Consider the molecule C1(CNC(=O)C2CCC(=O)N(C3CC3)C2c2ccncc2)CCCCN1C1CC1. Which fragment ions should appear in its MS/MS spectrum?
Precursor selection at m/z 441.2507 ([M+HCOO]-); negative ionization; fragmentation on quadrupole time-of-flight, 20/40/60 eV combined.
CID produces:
strong (>30%): 207.1510 249.1615 395.2453
